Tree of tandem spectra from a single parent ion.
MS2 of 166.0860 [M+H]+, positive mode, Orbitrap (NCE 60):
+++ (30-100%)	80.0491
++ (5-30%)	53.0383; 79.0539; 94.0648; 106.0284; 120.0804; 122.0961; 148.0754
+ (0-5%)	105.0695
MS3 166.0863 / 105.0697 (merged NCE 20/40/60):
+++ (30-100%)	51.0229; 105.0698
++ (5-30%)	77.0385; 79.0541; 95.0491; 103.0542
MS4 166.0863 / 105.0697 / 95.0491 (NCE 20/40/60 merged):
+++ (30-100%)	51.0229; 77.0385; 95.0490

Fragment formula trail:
C9H12NO2+, minus CH3NO2 gives C8H9+
Q: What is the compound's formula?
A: C9H11NO2
Q: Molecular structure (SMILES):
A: c1c(C(=O)O)cc2n1CCCC2
